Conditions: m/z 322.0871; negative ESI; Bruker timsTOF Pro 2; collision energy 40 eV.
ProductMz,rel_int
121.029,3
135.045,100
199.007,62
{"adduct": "[M-H]-", "formula": "C14H17N3O4S", "fragments": "199.007 C8H7O4S-; 135.045 C8H7O2-", "rdbe": "8", "smiles": "c1ccc(S(=O)(=O)Nc2c(C)nn(C)c2C)cc1C(=O)OC"}
